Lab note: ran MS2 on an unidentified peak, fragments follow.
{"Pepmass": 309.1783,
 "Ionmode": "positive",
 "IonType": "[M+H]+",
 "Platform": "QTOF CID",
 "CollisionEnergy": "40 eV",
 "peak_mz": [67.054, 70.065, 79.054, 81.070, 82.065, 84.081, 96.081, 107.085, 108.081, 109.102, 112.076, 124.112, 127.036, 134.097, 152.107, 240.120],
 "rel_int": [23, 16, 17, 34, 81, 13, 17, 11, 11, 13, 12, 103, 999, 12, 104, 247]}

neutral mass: 308.1700
fragments: 240.120 C13H16F2NO+, 152.107 C9H14NO+, 127.036 C7H5F2+
formula: C17H22F2N2O
groups: amide; secondary amine; benzene ring; piperidine; aryl fluoride
smiles: CN(Cc1ccc(F)cc1F)C(=O)C1CCCNC1C1CC1
